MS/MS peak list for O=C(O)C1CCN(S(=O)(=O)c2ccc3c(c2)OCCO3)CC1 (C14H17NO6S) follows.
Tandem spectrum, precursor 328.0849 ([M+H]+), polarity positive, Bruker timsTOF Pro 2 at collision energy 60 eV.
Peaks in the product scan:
over 30%: m/z 107.0130	135.0442
5 to 30%: m/z 77.0386	79.0181
up to 5%: m/z 79.0543	82.0652
